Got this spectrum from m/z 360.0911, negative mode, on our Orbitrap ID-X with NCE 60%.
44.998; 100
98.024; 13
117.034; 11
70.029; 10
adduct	[M+HCOO]-
neutral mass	315.0929
candidate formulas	C17H17NO3S (-0.1 ppm), C10H17N7OS2 (-2.2 ppm), C17H15ClFN3 (-3.0 ppm), C11H20Cl2FN3O2 (+3.9 ppm), C10H20ClFN3O3P (+4.5 ppm); 25 CHNOPSFCl formulas within 5 ppm
formula	C17H17NO3S
precursor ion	C18H18NO5S-
fragments	117.034 C8H5O-, 98.024 C4H4NO2-
groups	amide; alcohol; benzene ring; furan; thiophene
smiles	CC(O)(CNC(=O)Cc1ccsc1)c1cc2ccccc2o1
